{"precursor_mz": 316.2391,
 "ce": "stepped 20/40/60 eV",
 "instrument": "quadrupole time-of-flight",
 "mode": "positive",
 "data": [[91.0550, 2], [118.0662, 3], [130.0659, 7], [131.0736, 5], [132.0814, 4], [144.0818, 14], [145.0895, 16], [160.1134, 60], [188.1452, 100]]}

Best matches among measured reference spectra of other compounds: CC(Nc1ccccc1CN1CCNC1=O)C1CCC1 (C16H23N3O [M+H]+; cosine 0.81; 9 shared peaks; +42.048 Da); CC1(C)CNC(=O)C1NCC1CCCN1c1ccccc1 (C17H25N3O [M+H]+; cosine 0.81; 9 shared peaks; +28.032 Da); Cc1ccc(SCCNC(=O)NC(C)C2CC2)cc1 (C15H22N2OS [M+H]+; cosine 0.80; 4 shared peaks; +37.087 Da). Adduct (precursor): [M+H]+. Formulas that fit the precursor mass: C19H29N3O (+2.4 ppm), C9H27F2N9O (+3.7 ppm), C14H29F4N3 (+6.5 ppm); 8 CHNOPSFCl formulas within 10 ppm. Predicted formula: C19H29N3O. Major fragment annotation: 188.1452 C13H18N+, 160.1134 C11H14N+, 145.0895 C10H11N+, 144.0818 C10H10N+, 130.0659 C9H8N+. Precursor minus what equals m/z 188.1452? C6H12N2O. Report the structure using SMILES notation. CC(Nc1ccccc1CN1CCCC(C(N)=O)C1)C1CCC1.
